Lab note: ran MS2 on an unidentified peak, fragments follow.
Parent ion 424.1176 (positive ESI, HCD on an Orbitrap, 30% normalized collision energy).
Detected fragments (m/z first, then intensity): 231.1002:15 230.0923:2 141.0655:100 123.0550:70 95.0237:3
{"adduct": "[M+H]+", "formula": "C21H18ClN5O3", "smiles": "CCn1ccc(C(=O)Nc2ccc(OCc3nnc(-c4ccc(Cl)cc4)o3)cc2)n1", "name": "N-(4-{[5-(4-CHLOROPHENYL)-1,3,4-OXADIAZOL-2-YL]METHOXY}PHENYL)-1-ETHYL-1H-PYRAZOLE-3-CARBOXAMIDE"}
